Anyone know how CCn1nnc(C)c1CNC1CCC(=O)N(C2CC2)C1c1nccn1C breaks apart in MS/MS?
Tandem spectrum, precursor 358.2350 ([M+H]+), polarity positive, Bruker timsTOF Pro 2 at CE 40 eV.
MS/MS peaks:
<peaks>
83.0607   54;
95.0612   44;
96.0586   76;
108.0812   46;
124.0875   100;
135.0921   46;
147.0917   77;
148.0896   40;
149.1079   31;
150.1032   45;
162.1025   21;
178.0986   23;
188.1185   53;
190.1343   46
</peaks>
